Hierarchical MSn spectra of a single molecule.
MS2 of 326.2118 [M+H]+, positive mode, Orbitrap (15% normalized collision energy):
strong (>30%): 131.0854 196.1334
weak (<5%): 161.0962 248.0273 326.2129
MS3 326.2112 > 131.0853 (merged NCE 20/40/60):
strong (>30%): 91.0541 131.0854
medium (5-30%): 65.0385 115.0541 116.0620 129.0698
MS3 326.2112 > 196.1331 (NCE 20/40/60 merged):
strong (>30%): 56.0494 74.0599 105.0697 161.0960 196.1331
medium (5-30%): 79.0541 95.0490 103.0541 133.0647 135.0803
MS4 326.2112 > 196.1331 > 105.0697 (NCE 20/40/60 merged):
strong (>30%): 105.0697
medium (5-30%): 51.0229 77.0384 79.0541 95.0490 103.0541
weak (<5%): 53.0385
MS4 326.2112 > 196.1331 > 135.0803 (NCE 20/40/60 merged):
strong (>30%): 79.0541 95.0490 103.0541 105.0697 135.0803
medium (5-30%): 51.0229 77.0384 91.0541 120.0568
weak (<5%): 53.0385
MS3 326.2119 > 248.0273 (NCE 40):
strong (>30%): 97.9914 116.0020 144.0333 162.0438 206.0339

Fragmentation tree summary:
C21H28NO2+ -(C11H17NO2)-> C10H11+
C21H28NO2+ -(C10H10)-> C11H18NO2+ -(C3H9NO2)-> C8H9+
C21H28NO2+ -(C10H10)-> C11H18NO2+ -(C2H7NO)-> C9H11O+
Predicted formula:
C21H27NO2
Output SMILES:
CCc1ccccc1OCC(O)CNC1CCCc2ccccc21
